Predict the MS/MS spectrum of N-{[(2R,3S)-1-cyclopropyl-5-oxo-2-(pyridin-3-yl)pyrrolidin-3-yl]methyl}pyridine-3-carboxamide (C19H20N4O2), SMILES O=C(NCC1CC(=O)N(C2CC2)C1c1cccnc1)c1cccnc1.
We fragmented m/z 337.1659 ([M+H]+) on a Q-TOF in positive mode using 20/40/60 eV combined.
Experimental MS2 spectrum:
**Large, above 30% of base peak** 106.029 [C6H4NO+] / 118.066 [C8H8N+] / 203.119 [C12H15N2O+] / 337.167 [C19H21N4O2+]
**Medium, 5-30%** 78.034 [C5H4N+] / 130.066 [C9H8N+] / 135.056 [C7H7N2O+] / 146.061 [C9H8NO+] / 280.109 [C16H14N3O2+]
**Small, below 5%** 91.055 / 117.058 [C8H7N+] / 158.061 [C10H8NO+] / 215.118 [C13H15N2O+]
